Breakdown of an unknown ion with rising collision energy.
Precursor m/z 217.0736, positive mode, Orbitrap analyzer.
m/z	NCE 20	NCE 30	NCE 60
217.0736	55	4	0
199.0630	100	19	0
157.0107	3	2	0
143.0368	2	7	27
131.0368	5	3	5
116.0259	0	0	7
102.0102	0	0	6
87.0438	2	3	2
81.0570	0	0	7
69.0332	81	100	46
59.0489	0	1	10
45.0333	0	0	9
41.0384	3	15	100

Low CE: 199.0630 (C9H12ClN2O+) most intense. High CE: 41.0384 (C3H5+) most intense.
{"adduct": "[M+H]+", "fragments": "199.0630 C9H12ClN2O+, 143.0368 C6H8ClN2+, 69.0332 C4H5O+, 41.0384 C3H5+", "formula": "C9H13ClN2O2", "smiles": "Cc1nn(CC(C)C(=O)O)c(C)c1Cl"}
